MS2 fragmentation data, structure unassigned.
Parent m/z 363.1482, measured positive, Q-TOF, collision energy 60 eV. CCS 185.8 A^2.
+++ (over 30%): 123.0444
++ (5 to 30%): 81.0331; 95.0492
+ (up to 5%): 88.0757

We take [M+H]+, so the intact neutral weighs 363.1482 - 1.0073 = 362.1409 Da.
10 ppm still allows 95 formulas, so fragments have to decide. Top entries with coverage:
C17H22N4O3S -0.9 ppm, 100%
C15H16F2N8O -1.6 ppm, 100%
C19H23ClN2O3 +3.3 ppm, 100%
Equally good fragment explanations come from C19H23ClN2O3 and C17H22N4O3S. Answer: C19H23ClN2O3, with +3.3 ppm error and RDBE 9.
Reading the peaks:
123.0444 C7H7O2+, loss of C12H17ClN2O
95.0492 C6H7O+, loss of C13H17ClN2O2
81.0331 C5H5O+, loss of C14H19ClN2O2
Parts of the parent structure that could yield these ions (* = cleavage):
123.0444 *C(=O)c1cc(C)oc1C
95.0492 *c1cc(C)oc1C
Structure: Cc1cc(C(=O)NCC(c2ccccc2Cl)N2CCOCC2)c(C)o1 (C19H23ClN2O3).
